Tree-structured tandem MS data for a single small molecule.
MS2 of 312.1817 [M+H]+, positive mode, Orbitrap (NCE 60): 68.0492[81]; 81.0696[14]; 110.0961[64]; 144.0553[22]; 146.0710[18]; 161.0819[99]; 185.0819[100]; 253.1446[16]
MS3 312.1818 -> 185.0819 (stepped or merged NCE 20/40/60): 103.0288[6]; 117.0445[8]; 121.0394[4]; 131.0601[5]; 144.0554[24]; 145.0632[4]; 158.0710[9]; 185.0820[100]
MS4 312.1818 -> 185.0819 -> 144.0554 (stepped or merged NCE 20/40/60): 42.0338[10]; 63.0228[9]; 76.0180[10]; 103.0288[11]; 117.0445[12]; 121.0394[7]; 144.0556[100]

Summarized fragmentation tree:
C17H22N5O+ -(C7H13NO)-> C10H9N4+ -(C2H3N)-> C8H6N3+
Q: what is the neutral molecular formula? C17H21N5O
Elucidated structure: CC(=O)N1CC2CC(C)N(c3nc(C)nc4cnccc34)C2C1
